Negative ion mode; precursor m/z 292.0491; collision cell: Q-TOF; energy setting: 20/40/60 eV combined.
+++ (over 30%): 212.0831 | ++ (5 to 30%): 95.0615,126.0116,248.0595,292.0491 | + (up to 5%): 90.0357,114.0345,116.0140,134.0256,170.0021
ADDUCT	[M-H]-
PRECURSOR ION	C13H11ClN3O3-
FORMULA	C13H12ClN3O3
SMILES	OC(=O)c1ccc(NC(=O)c2cc(CC)[nH]n2)cc1Cl
